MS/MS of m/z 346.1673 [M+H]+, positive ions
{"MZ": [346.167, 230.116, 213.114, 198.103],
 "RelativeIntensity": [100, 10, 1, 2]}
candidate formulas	C17H20FN5O2 (-0.2 ppm), C18H24N3O2P (-1.7 ppm), C19H24ClN3O (-2.2 ppm), C16H27NO5S (-2.8 ppm); 25 CHNOPSFCl formulas within 5 ppm
formula	C19H24ClN3O
rdbe	9
smiles	CCCCc1c(C)nc(-c2ccc(Cl)cc2)nc1N1CCOCC1
instrument	Orbitrap ID-X
collision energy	NCE 20%
